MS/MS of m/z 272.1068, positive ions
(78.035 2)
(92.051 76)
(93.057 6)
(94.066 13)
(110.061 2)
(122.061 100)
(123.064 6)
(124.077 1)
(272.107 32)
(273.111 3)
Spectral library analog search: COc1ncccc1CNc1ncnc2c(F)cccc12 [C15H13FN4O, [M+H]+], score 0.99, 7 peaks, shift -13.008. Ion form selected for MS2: [M+H]+. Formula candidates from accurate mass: C9H11F2N7O (+0.8 ppm), C11H17N3O3S (+1.7 ppm), C14H13F4N (+4.1 ppm), C6H18ClN7OS (+4.9 ppm), C10H20Cl2FN3 (-8.5 ppm); 27 CHNOPSFCl formulas within 10 ppm. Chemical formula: C11H17N3O3S. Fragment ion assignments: 122.061 C7H8NO+, 94.066 C6H8N+, 92.051 C6H6N+. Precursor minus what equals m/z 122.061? C4H10N2O2S. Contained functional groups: methoxy, tertiary amine, sulfonamide, pyridine, pyrrolidine. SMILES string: COc1ncccc1CN1CCC(S(N)(=O)=O)C1. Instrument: Bruker timsTOF Pro 2. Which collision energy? 20/40/60 eV combined. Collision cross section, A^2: 157.4.
